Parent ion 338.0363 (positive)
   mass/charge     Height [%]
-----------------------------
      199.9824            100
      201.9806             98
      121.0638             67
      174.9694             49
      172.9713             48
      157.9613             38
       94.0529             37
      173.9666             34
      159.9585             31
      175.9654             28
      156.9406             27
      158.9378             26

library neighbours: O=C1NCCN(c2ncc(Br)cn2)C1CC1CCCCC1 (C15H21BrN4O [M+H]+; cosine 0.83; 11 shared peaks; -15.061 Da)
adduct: [M+H]+
formula: C11H12BrN7O
smiles: CN(Cc1nnc2n1CCNC2=O)c1ncc(Br)cn1
instrument: Bruker timsTOF Pro 2
collision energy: 60 eV
ccs: 168.4
